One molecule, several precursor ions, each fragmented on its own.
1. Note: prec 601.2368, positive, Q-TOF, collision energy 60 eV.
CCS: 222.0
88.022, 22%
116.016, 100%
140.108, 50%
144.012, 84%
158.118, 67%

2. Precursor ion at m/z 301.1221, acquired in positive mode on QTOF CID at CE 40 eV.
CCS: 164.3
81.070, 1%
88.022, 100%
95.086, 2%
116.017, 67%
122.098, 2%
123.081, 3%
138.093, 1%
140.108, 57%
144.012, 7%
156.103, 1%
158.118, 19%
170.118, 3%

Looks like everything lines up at 300.1148 from 601.2368 as [2M+H]+; 300.1148 from 301.1221 as [M+H]+ neutral.
FORMULA: C13H20N2O4S
FRAGMENTS: from the [2M+H]+ precursor, 158.118 C8H16NO2+; 144.012 C5H6NO2S+; 140.108 C8H14NO+; 116.016 C4H6NOS+; 88.022 C3H6NS+
SMILES: O=C(O)CCC1CCCCN1C(=O)CN1CSCC1=O
